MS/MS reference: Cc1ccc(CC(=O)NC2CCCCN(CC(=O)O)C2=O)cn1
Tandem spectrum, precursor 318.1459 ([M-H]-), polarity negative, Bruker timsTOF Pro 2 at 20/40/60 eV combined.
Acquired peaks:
s, >30% at m/z 106.067 [C7H8N-],318.147 [C16H20N3O4-].
m, 5-30% at m/z 132.045 [C8H6NO-],167.082 [C8H11N2O2-],185.093 [C8H13N2O3-],274.157 [C15H20N3O2-].
w, <5% at m/z 140.071 [C7H10NO2-].
